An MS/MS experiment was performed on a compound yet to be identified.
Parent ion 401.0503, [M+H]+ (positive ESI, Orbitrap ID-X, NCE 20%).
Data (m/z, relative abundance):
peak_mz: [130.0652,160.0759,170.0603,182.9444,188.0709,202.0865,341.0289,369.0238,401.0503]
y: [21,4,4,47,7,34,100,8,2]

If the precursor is [M+H]+, then M = 401.0503 - 1.0073 = 400.0430 Da.
Elemental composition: C19H17BrN2O3, +1.9 ppm, RDBE 12.
Fragment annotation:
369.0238 C18H14BrN2O2+, loss of methanol (CH4O)
341.0289 C17H14BrN2O+, loss of C2H4O2
202.0865 C12H12NO2+, loss of C7H6BrNO
182.9444 C7H4BrO+, loss of C12H14N2O2
130.0652 C9H8N+, loss of C10H10BrNO3; indolylmethyl (quinolinium)
The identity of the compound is COC(=O)C(Cc1c[nH]c2ccccc12)NC(=O)c1ccc(Br)cc1, formula C19H17BrN2O3.
